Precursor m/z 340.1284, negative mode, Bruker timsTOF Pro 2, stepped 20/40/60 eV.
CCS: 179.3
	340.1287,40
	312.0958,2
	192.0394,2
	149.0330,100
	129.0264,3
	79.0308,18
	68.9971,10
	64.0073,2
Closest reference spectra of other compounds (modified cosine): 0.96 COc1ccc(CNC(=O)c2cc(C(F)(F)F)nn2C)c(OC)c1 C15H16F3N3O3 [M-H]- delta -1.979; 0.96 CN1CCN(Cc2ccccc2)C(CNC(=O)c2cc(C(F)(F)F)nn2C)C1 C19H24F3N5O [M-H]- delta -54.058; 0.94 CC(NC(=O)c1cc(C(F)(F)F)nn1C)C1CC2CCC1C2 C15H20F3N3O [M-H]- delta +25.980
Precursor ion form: [M-H]-
Assigned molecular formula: C16H18F3N3O2
Present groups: amide, benzene ring, pyrazole, trifluoromethyl
Give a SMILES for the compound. CCOc1ccccc1C(C)NC(=O)c1cc(C(F)(F)F)nn1C
Known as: N-[1-(2-ethoxyphenyl)ethyl]-1-methyl-3-(trifluoromethyl)-1H-pyrazole-5-carboxamide
